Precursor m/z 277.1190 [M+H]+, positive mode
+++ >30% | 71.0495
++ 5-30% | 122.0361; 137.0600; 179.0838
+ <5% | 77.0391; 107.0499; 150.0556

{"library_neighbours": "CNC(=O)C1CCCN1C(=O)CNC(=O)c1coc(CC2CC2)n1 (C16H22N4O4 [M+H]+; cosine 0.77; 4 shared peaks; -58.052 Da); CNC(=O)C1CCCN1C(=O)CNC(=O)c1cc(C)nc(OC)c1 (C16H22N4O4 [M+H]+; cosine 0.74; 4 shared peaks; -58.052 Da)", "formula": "C14H16N2O4", "diagnostic_ions": "77.0391 = phenyl", "groups": "methoxy; benzene ring", "smiles": "COc1cc(OC)cc(-c2noc(C3CCCO3)n2)c1", "instrument": "Bruker timsTOF Pro 2", "collision_energy": "40 eV", "ccs": "164.9"}
